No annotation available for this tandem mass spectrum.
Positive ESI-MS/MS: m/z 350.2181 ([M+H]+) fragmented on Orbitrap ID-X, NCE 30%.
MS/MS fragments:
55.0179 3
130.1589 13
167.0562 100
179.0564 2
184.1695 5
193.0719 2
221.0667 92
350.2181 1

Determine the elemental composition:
C17H27N5O3
Connectivity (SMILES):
CC(C)CN(CC(C)C)C(=O)CCn1c(=O)c2[nH]cnc2n(C)c1=O
